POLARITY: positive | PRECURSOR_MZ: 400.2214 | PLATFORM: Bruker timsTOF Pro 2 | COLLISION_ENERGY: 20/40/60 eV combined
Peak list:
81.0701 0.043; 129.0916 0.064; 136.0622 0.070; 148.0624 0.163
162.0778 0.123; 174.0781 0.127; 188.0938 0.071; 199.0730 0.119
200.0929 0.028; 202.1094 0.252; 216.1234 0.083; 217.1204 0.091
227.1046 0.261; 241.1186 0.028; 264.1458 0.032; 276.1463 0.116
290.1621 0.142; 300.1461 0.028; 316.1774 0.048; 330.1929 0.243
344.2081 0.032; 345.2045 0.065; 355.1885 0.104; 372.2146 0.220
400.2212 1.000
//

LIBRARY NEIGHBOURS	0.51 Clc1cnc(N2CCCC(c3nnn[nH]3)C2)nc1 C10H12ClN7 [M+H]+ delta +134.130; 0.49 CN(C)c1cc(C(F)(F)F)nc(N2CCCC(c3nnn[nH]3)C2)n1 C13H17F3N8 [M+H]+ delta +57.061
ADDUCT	[M+H]+
FORMULA	C18H25N9O2
SMILES	OCC1(Cn2cnc3c(N4CCCC(c5nnn[nH]5)C4)ncnc32)CCOCC1
